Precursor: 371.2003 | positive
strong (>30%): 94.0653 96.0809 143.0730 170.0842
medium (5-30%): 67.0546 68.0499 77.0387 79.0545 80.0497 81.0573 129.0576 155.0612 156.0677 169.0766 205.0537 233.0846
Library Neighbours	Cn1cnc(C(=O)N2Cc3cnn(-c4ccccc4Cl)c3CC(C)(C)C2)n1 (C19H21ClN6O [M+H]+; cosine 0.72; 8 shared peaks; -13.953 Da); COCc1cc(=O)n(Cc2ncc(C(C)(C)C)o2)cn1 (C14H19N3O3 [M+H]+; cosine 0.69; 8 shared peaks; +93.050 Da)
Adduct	[M+H]+
Neutral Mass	370.1924
Formula	C21H27ClN4
Diagnostic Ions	77.0387 = phenyl
Smiles	CC1(C)Cc2c(cnn2-c2ccccc2Cl)CN(CC23CNCC2C3)C1
Instrument	Bruker timsTOF Pro 2
Collision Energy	60 eV
Ccs	189.6
